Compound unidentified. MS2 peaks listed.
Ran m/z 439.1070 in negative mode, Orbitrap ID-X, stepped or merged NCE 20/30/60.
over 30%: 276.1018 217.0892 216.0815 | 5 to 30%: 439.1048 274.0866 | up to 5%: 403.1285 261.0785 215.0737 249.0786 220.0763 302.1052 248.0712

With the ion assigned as [M-H]-, the free molecule has mass 439.1070 + 1.0073 = 440.1143.
145 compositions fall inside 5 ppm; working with C23H21ClN2O5 (+0.9 ppm; RDBE 14).
Fragments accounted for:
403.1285 C23H19N2O5-, loss of hydrogen chloride (ClH)
274.0866 C18H12NO2-, loss of C5H8ClNO3
217.0892 C16H11N-, loss of C7H9ClNO5
216.0815 C16H10N-, loss of C7H10ClNO5
For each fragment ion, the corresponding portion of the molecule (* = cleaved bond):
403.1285 *CC(=O)N1C(C(=O)OC)Cc2c([nH]c3ccccc23)C1c1ccc(C(=O)OC)cc1
274.0866 *Cc1c(C(*)c2ccc(C(=O)OC)cc2)[nH]c2ccccc12
Output: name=RSL3; formula=C23H21ClN2O5; smiles=COC(=O)c1ccc(C2c3[nH]c4ccccc4c3CC(C(=O)OC)N2C(=O)CCl)cc1
